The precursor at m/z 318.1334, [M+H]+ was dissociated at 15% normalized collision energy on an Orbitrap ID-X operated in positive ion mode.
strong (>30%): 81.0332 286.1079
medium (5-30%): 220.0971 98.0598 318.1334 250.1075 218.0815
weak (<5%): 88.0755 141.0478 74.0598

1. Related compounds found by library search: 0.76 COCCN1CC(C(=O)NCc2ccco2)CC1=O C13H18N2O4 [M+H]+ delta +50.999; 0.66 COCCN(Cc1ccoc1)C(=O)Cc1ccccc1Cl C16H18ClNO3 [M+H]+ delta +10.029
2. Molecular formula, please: C17H19NO5
3. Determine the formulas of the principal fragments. 286.1079 C16H16NO4+, 250.1075 C13H16NO4+, 220.0971 C12H14NO3+, 98.0598 C5H8NO+, 81.0332 C5H5O+
4. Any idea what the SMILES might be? c1cc(CN(CCOC)C(=O)C2COc3ccccc3O2)co1
